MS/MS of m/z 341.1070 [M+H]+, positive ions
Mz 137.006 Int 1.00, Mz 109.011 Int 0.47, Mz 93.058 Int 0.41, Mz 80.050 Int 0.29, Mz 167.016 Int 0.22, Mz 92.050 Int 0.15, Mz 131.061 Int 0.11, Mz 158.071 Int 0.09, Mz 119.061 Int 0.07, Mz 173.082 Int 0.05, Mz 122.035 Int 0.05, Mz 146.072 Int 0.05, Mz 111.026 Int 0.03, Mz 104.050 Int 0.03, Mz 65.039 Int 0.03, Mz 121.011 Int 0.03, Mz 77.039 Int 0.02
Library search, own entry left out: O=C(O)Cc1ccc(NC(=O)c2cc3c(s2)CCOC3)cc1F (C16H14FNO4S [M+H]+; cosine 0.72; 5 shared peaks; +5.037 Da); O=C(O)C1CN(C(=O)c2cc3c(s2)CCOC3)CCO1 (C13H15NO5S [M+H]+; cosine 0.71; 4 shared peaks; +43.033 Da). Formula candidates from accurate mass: C17H16N4O2S (+1.0 ppm), C13H19ClF2N2O4 (-1.2 ppm), C15H23Cl2FO3 (-3.2 ppm), C10H19ClFN6O2P (+5.2 ppm), C13H17F4N2O2P (+9.8 ppm); 89 CHNOPSFCl formulas within 10 ppm. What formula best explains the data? C17H16N4O2S. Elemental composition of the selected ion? C17H17N4O2S+. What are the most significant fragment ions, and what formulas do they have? 167.016 C8H7O2S+; 137.006 C7H5OS+; 109.011 C6H5S+; 93.058 C6H7N+; 80.050 C5H6N+. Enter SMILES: O=C(Nc1cnn(Cc2ccncc2)c1)c1cc2c(s1)CCOC2. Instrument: Bruker timsTOF Pro 2. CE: 60 eV. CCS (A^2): 196.5.
